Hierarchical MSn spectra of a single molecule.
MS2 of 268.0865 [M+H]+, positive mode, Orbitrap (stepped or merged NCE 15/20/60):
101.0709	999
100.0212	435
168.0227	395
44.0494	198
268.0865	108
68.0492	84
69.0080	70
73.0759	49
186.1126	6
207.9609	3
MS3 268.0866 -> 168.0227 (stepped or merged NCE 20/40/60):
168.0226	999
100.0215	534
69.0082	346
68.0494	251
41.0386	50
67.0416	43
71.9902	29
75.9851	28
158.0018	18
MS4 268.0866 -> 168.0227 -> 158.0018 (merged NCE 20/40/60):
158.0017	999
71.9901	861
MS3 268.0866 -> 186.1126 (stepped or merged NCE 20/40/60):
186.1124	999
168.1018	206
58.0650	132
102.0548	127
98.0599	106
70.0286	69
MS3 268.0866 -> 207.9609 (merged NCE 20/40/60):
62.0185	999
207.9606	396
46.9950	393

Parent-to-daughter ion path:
C10H14N5O2S+ -(C4H8N2O)-> C6H6N3OS+
- Assigned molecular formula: C10H13N5O2S
- SMILES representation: O=C(Nc1nc(C2CC2)ns1)NC1CCNC1=O
